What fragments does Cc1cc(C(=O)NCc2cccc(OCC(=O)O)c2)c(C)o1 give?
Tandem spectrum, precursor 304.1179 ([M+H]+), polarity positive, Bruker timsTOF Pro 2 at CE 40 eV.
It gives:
strong (>30%): 107.049 165.055
medium (5-30%): 77.039 123.044
weak (<5%): 79.054 91.054 137.060
CCS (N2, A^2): 170.4
